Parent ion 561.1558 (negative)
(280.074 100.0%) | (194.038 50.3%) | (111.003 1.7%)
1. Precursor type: [2M-H]-
2. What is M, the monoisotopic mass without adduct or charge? 281.0819
3. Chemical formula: C14H16ClNO3
4. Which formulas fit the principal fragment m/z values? 280.074 C14H15ClNO3-, 194.038 C10H9ClNO-
5. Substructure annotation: carboxylic acid; amide; benzene ring; aryl chloride
6. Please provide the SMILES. CC(CN(C(=O)c1ccccc1Cl)C1CC1)C(=O)O
7. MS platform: Bruker timsTOF Pro 2
8. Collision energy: 20/40/60 eV combined
9. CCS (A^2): 223.8
